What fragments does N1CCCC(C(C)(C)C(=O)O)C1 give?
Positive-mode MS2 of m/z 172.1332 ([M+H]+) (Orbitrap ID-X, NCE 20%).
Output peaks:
mass/charge    rel_int
44.049         3
126.127        8
154.122        39
172.133        100
